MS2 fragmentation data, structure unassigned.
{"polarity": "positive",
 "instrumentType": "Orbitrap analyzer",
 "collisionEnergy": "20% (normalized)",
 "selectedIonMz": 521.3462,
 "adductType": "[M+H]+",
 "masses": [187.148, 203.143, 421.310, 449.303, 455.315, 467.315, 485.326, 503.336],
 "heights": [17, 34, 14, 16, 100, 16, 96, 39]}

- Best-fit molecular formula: C30H48O7
- Name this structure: Platicodigenin
- Molecular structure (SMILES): CC1(C)CCC2(C(=O)O)C(O)CC3(C)C(=CCC4C5(C)CC(O)C(O)C(CO)(CO)C5CCC43C)C2C1
